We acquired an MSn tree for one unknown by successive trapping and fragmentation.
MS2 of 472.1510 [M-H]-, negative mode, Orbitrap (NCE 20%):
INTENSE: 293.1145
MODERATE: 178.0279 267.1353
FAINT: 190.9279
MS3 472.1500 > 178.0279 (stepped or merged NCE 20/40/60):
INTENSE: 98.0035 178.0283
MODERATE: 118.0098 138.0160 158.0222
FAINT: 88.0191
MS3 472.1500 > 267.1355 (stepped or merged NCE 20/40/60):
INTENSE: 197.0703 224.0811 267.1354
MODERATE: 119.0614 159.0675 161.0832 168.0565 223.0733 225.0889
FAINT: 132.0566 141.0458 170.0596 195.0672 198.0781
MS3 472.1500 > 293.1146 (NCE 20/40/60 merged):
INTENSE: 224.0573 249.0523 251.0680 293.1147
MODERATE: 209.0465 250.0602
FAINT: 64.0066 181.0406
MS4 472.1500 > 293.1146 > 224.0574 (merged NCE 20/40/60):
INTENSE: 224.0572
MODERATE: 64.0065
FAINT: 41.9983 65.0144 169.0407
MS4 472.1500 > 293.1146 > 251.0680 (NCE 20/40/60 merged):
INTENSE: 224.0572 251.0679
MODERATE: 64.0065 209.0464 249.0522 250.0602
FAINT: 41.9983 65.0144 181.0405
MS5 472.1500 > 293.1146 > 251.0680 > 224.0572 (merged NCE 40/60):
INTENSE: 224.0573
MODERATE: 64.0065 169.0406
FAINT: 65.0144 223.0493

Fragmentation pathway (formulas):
C22H18F4N7O- -(C8H3F4NO)-> C14H15N6-
1. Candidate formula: C22H19F4N7O
2. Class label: Pyrazoles
3. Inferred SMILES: CC(C)n1nc(-c2ccc(NC(=O)Nc3cc(C(F)(F)F)ccc3F)cc2)c2c(N)ncnc21
4. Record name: AD80
